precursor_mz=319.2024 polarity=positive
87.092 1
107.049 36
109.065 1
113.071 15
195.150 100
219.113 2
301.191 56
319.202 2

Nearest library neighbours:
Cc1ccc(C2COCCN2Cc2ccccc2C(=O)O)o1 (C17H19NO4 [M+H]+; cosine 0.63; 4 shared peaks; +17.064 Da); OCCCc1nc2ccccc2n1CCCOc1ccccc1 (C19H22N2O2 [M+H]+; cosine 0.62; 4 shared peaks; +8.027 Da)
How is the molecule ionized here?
[M+H]+
Monoisotopic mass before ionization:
318.1943
Which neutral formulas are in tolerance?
C18H26N2O3 (+2.5 ppm), C13H27ClN6O (+5.1 ppm), C16H23FN6 (-5.3 ppm), C15H30N2O3S (-8.1 ppm), C15H27F5O (-9.7 ppm); 17 CHNOPSFCl formulas within 10 ppm
Give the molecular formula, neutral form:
C18H26N2O3
Peak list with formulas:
301.191 C18H25N2O2+, 195.150 C11H19N2O+, 107.049 C7H7O+
Canonical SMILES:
CC(O)(CC(=O)N1CCN(Cc2ccc(O)cc2)CC1)C1CC1
What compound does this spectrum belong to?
3-cyclopropyl-3-hydroxy-1-{4-[(4-hydroxyphenyl)methyl]piperazin-1-yl}butan-1-one
Which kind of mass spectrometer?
Bruker timsTOF Pro 2
Which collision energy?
20 eV
CCS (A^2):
174.1
